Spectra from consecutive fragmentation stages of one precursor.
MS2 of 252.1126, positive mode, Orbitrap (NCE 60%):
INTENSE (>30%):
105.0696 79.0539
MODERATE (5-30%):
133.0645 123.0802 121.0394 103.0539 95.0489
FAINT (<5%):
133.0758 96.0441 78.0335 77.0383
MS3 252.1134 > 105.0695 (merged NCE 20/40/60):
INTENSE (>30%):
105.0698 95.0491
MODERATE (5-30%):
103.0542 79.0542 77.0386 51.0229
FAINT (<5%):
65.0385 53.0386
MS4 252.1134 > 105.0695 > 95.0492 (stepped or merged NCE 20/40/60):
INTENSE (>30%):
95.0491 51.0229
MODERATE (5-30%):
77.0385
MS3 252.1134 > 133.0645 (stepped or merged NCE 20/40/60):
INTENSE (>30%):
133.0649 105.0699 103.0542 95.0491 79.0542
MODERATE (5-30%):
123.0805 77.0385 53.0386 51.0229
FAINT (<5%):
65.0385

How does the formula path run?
C15H14N3O+ -(C7H5N3O)-> C8H9+
adduct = [M+H]+
formula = C15H13N3O
smiles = Cc1ccc(C)c(-c2nc(-c3ccccn3)no2)c1
